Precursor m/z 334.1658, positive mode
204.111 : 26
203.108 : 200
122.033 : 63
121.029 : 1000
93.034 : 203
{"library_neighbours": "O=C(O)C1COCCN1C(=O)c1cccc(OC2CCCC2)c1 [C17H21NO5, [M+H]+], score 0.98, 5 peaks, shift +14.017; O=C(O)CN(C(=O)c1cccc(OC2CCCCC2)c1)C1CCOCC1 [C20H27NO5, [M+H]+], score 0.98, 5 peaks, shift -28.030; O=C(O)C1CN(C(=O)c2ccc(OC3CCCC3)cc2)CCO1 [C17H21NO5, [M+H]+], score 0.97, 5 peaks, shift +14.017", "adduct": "[M+H]+", "neutral_mass": "333.1576", "formula": "C18H23NO5", "precursor_ion": "C18H24NO5+", "fragments": "203.108 C13H15O2+, 121.029 C7H5O2+, 93.034 C6H5O+", "name": "4-[3-(cyclohexyloxy)benzoyl]morpholine-3-carboxylic acid", "smiles": "O=C(O)C1COCCN1C(=O)c1cccc(OC2CCCCC2)c1", "instrument": "Bruker timsTOF Pro 2", "collision_energy": "40 eV", "ccs": "185.6"}
